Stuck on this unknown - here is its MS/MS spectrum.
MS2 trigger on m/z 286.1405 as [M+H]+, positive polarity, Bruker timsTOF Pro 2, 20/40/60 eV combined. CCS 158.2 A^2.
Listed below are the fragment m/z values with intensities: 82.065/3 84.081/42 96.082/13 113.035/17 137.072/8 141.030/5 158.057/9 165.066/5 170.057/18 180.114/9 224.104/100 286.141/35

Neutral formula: C12H19N3O5. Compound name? 3-{2-[3-(2-hydroxyethoxy)piperidin-1-yl]-2-oxoethyl}-5-methyl-2,3-dihydro-1,3,4-oxadiazol-2-one. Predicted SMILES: Cc1nn(CC(=O)N2CCCC(OCCO)C2)c(=O)o1.
